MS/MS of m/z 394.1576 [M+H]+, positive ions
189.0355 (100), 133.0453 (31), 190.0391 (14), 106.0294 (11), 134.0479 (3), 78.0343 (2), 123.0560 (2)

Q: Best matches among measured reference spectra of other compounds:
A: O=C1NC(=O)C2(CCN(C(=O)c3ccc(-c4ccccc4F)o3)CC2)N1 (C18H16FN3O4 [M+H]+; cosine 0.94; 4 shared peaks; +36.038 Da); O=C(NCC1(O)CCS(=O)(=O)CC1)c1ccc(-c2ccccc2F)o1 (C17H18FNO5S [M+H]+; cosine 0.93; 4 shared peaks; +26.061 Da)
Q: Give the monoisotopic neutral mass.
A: 393.1489
Q: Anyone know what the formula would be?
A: C22H20FN3O3
Q: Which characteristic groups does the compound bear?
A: amide, benzene ring, pyridine, piperidine, furan, aryl fluoride
Q: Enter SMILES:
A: C1CC(NC(=O)c2cccnc2)CCN1C(=O)c1ccc(-c2ccc(F)cc2)o1
Q: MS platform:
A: Bruker timsTOF Pro 2
Q: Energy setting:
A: 40 eV
Q: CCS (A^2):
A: 190.7
